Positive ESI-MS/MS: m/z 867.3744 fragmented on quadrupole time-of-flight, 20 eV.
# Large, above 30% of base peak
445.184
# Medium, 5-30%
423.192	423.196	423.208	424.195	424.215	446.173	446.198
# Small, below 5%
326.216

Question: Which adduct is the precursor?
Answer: [2M+Na]+
Question: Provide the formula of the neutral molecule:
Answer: C21H25F3N4O2
Question: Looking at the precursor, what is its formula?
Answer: C42H50F6N8NaO4+
Question: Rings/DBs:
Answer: 10
